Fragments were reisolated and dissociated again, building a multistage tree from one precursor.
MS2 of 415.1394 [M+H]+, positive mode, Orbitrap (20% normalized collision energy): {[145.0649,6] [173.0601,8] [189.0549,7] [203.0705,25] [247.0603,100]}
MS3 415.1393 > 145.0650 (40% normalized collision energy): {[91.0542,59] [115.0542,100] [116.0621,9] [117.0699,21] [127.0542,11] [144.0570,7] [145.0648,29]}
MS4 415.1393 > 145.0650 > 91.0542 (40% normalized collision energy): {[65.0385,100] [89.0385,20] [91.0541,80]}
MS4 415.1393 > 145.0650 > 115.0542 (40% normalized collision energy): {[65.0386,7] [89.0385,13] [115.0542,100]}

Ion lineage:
C22H23O8+ -(C12H14O7)-> C10H9O+ -(C3H2O)-> C7H7+
C22H23O8+ -(C12H14O7)-> C10H9O+ -(CH2O)-> C9H7+
Write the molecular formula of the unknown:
C22H22O8
Biosynthetic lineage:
Shikimates and Phenylpropanoids / Lignans
What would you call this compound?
beta-Peltatin
Canonical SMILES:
COc1cc(C2c3cc4c(c(O)c3CC3COC(=O)C32)OCO4)cc(OC)c1OC
Occurrence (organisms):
Podophyllum peltatum, Sinopodophyllum hexandrum, Linum flavum and others
